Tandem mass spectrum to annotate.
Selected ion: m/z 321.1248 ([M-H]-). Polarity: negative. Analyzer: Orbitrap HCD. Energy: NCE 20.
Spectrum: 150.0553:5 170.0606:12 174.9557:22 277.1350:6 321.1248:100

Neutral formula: C19H18N2O3. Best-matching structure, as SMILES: COC(=O)c1cccc(NC(=O)CCc2cccc3[nH]ccc23)c1. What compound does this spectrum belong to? METHYL 3-[3-(1H-INDOL-4-YL)PROPANAMIDO]BENZOATE.
